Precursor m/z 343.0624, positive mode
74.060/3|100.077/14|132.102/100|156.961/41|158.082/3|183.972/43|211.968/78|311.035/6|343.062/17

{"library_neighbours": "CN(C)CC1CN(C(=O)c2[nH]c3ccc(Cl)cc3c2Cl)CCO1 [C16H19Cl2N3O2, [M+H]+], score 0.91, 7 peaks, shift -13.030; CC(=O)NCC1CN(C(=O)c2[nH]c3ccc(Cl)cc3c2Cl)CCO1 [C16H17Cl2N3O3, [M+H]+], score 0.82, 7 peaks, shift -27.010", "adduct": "[M+H]+", "neutral_mass": "342.0538", "formula": "C15H16Cl2N2O3", "fragments": "211.968 C9H4Cl2NO+, 183.972 C8H4Cl2N+, 132.102 C6H14NO2+", "smiles": "COCC1CN(C(=O)c2[nH]c3ccc(Cl)cc3c2Cl)CCO1", "instrument": "Bruker timsTOF Pro 2", "collision_energy": "20/40/60 eV combined"}
